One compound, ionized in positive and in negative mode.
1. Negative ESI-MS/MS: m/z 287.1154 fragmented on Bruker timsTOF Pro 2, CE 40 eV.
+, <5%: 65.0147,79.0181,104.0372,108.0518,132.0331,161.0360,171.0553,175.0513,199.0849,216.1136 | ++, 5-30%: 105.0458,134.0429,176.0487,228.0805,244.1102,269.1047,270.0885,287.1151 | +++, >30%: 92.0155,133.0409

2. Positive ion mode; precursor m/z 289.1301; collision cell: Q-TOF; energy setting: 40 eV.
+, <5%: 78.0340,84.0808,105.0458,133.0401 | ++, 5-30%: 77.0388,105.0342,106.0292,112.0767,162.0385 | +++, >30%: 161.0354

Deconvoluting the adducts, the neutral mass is 288.1227 from 287.1154 as [M-H]-; 288.1228 from 289.1301 as [M+H]+.
formula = C14H16N4O3
fragments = from the [M+H]+ precursor, 161.0354 C8H5N2O2+; 133.0401 C7H5N2O+; 112.0767 C6H10NO+; 84.0808 C5H10N+; 77.0388 C6H5+
smiles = NC(=O)C1CCN(C(=O)c2cc(-c3ccco3)[nH]n2)CC1
